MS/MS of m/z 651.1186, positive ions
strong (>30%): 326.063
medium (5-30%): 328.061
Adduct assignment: [2M+H]+
What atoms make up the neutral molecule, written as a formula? C13H15N3O3S2
Ring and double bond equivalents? 8
Which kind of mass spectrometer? Bruker timsTOF Pro 2
Which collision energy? 20 eV
Collision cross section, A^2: 247.3
